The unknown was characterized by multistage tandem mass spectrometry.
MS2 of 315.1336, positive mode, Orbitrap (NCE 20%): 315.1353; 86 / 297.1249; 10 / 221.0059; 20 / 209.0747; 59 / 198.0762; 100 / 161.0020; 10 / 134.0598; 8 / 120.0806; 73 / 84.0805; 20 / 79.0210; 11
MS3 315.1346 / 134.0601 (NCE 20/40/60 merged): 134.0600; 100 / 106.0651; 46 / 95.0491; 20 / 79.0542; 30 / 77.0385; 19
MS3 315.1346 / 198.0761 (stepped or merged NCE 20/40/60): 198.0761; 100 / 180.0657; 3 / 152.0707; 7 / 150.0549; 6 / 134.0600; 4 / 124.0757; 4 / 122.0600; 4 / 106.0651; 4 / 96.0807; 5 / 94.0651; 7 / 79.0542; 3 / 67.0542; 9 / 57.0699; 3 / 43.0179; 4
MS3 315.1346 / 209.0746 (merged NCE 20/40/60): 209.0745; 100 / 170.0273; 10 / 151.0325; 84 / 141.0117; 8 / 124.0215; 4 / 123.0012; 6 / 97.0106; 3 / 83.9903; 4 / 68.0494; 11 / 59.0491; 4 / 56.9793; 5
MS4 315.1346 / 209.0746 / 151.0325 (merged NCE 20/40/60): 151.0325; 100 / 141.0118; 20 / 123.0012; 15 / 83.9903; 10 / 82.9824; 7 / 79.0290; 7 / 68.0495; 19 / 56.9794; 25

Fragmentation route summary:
C17H19N2O4+, minus C9H11NO3 gives C8H8NO+
Adduct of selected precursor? [M+H]+. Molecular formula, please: C17H18N2O4. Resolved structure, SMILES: O=C(Nc1ccc2c(c1)COC2)c1coc(C2CCOCC2)n1.
